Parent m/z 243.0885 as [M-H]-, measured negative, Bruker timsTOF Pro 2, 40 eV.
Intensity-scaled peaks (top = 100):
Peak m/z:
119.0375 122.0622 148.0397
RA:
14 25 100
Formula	C12H12N4O2
Smiles	n1ccnc(N)c1C(=O)Nc1cccc(C)c1O
